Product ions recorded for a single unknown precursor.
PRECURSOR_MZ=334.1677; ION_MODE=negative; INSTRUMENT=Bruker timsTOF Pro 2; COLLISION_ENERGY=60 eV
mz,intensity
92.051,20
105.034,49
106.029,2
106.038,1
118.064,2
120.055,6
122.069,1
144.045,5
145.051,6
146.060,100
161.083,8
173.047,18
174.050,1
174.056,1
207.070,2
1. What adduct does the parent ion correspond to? [M-H]-
2. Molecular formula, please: C19H21N5O
3. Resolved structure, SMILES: c1ccc(N2CCCC2C(=O)Nc2cnc3c(c2)c(C)nn3C)cc1
4. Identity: N-{1,3-dimethyl-1H-pyrazolo[3,4-b]pyridin-5-yl}-1-phenylpyrrolidine-2-carboxamide
